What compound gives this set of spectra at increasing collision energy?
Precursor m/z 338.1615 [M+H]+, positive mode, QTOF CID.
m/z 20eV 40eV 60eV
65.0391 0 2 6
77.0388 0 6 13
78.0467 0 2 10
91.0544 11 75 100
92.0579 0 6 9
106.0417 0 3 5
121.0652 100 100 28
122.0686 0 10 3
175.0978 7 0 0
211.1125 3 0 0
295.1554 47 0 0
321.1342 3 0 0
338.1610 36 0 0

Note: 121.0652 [C8H9O+] is the top peak at low CE, replaced by 91.0544 [C7H7+] once the energy is high.
{"fragments": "121.0652 C8H9O+, 91.0544 C7H7+, 78.0467 C6H6+, 77.0388 C6H5+", "formula": "C18H19N5O2", "smiles": "n1c(NC(=O)NCc2cccc(OC)c2)ncn1Cc1ccccc1"}
